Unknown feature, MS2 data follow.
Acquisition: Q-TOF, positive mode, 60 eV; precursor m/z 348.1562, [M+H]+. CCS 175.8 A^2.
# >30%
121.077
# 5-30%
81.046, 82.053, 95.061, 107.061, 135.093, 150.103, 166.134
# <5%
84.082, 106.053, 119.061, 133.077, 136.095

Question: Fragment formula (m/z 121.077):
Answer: C7H9N2+
Question: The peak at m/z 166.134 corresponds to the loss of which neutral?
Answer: C6H8F2O2S
Question: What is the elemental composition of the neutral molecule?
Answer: C15H23F2N3O2S
Question: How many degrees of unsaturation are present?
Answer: 5
Question: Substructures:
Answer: sulfonamide; imidazole
Question: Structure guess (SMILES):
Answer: CN(CC1CCc2nccn2C1)S(=O)(=O)CC1C(C)(C)C1(F)F
